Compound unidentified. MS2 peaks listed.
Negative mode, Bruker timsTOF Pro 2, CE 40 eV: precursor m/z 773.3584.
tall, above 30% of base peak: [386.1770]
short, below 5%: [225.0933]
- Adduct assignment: [2M-H]-
- Write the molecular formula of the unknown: C25H25NO3
- Write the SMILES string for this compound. O=C(CC(c1ccccc1)c1ccccc1)N1CCOC(c2cccc(O)c2)C1
